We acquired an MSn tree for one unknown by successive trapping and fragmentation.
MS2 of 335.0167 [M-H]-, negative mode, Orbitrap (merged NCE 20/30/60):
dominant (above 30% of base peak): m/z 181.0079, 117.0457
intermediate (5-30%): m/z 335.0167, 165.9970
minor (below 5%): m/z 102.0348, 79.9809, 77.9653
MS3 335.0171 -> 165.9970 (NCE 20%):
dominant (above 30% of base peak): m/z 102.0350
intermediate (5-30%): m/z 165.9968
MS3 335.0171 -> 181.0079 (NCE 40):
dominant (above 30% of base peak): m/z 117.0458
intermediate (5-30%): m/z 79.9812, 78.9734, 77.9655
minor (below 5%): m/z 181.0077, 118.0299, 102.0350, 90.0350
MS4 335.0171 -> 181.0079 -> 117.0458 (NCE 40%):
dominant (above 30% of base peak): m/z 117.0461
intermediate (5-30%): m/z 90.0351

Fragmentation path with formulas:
C14H11N2O4S2- -(C7H7NO2S)-> C7H4NO2S-
C14H11N2O4S2- -(C7H6O2S)-> C7H5N2O2S-
Q: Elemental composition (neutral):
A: C14H12N2O4S2
Q: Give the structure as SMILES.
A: N#Cc1cccc(S(=O)(=O)NC(CC(=O)O)c2ccsc2)c1
